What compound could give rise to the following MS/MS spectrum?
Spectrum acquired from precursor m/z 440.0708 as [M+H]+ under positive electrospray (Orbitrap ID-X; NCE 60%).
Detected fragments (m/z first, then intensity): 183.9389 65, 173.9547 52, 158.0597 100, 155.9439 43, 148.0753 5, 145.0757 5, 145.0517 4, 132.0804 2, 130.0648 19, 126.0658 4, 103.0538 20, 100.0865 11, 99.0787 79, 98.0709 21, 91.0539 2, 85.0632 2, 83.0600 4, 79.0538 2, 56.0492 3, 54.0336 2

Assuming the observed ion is [M+H]+, M is 440.0708 - 1.0073 = 439.0635 Da.
The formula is C20H18BrN5O2 (-2.0 ppm, RDBE 14).
With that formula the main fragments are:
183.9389 C6H3BrNO+, loss of C14H16N4O
155.9439 C5H3BrN+, loss of C15H16N4O2
145.0757 C9H9N2+, loss of C11H10BrN3O2
130.0648 C9H8N+, loss of C11H11BrN4O2
100.0865 C4H10N3+, loss of C16H9BrN2O2
99.0787 C4H9N3+, loss of C16H10BrN2O2
98.0709 C4H8N3+, loss of C16H11BrN2O2
Best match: 5-BROMO-N-METHYL-N-{2-[5-(5-METHYL-1H-INDOL-2-YL)-1,2,4-OXADIAZOL-3-YL]ETHYL}PYRIDINE-3-CARBOXAMIDE (C20H18BrN5O2), SMILES Cc1ccc2[nH]c(-c3nc(CCN(C)C(=O)c4cncc(Br)c4)no3)cc2c1
